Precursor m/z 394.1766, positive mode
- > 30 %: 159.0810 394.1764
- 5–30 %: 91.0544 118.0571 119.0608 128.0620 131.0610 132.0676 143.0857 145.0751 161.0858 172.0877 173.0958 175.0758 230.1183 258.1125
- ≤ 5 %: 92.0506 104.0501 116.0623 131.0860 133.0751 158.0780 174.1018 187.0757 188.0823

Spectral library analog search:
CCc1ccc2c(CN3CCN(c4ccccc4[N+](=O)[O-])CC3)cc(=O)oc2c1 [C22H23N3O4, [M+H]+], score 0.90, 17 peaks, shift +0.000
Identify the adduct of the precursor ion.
[M+H]+
Formula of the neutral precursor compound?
C22H23N3O4
Structure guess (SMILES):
Cc1ccc2c(CN3CCN(c4ccccc4[N+](=O)[O-])CC3)cc(=O)oc2c1C
MS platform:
Bruker timsTOF Pro 2
CE:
stepped 20/40/60 eV
Collision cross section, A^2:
198.3
